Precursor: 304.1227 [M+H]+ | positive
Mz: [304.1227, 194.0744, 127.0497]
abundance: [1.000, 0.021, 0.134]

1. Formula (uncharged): C14H17N5OS
2. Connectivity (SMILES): C(=O)(c1cn(C)cn1)N1CC2CN(c3nccs3)CC2C1
3. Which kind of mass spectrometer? Orbitrap ID-X
4. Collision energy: 20% (normalized)
